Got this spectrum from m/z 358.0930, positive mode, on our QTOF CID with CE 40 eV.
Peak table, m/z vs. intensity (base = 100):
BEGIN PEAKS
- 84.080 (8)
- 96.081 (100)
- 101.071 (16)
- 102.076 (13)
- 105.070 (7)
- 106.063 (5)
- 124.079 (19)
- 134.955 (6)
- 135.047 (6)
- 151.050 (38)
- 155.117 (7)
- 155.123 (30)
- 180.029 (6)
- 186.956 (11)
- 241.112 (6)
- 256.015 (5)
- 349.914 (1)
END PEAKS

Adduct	[M+H]+
Formula	C15H21BrFN3O
Smiles	CNC(=O)CN1CCC(NCc2ccc(Br)cc2F)CC1
